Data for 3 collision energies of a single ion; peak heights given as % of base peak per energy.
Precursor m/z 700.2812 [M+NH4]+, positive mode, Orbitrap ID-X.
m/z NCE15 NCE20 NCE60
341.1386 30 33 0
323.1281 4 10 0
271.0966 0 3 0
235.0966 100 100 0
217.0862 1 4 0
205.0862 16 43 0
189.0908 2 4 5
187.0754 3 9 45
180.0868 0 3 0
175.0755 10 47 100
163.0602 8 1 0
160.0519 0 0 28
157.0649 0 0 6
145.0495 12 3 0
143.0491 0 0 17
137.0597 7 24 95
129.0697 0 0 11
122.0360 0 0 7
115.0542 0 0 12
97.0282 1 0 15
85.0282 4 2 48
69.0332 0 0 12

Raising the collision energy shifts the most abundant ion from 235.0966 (C13H15O4+) to 175.0755 (C11H11O2+).
Formula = C32H42O16
Class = Lignans, neolignans and related compounds > Lignan glycosides
Smiles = c1cc(OC2OC(CO)C(O)C(O)C2O)c(OC)cc1C1OCC2C(c3ccc(OC4OC(CO)C(O)C(O)C4O)c(OC)c3)OCC12
Name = Pinoresinol diglucoside
Reported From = Eucommia ulmoides, Sedum sarmentosum, among others
